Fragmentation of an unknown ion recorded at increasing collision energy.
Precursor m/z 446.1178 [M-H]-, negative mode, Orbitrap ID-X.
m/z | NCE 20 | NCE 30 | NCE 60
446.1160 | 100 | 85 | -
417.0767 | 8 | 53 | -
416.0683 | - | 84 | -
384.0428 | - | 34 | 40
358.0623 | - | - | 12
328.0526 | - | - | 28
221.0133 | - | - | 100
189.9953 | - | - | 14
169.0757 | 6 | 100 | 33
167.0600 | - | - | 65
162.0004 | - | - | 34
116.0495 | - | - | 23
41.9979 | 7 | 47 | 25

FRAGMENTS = 417.0767 C22H15N3O4S-, 416.0683 C22H14N3O4S-, 169.0757 C11H9N2-, 41.9979 CNO-
FORMULA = C24H21N3O4S
CLASS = Naphthalenes
NAME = METHYL 5-{1H,4H,5H-BENZO[G]INDAZOLE-3-AMIDO}-3-ETHOXY-1-BENZOTHIOPHENE-2-CARBOXYLATE
SMILES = CCOc1c(C(=O)OC)sc2ccc(NC(=O)c3[nH]nc4c3CCc3ccccc3-4)cc12
